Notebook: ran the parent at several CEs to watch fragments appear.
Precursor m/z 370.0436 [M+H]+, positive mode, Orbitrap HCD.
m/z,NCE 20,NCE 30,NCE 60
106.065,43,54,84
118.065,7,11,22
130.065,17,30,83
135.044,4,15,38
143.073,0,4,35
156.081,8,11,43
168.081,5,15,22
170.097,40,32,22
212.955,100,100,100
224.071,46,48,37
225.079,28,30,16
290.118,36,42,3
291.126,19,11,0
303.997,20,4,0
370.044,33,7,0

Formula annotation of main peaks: 303.997 C14H11BrNO2+, 291.126 C19H17NO2+, 290.118 C19H16NO2+, 225.079 C14H11NO2+, 224.071 C14H10NO2+, 212.955 C8H6BrO2+, 170.097 C12H12N+, 168.081 C12H10N+. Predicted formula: C19H16BrNO2. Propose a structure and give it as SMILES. Brc1cc2c(cc1C1Nc3ccccc3C3C=CCC31)OCO2.
